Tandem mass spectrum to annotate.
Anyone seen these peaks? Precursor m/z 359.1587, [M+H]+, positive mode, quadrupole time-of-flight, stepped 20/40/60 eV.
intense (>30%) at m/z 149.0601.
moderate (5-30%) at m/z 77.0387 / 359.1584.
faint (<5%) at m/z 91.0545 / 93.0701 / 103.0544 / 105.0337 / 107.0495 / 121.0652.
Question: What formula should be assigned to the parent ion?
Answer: C17H22F3N2O3+
Question: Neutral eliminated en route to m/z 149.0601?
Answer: C8H13F3N2O
Question: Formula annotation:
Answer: C17H21F3N2O3
Question: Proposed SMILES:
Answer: CC(=O)NC1CCC(C(F)(F)F)N(Cc2cccc3c2OCCO3)C1
